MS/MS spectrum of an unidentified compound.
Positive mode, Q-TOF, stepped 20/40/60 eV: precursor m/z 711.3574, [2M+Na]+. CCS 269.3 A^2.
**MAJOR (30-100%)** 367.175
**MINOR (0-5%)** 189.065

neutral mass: 344.1848
precursor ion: C36H48N8NaO6+
fragments: 367.175 C18H24N4NaO3+
formula: C18H24N4O3
rdbe: 9
groups: amide, pyridine, pyrrolidine
smiles: CCCc1cc(C(=O)N2CCC(Oc3cccnc3N(C)C)C2)no1
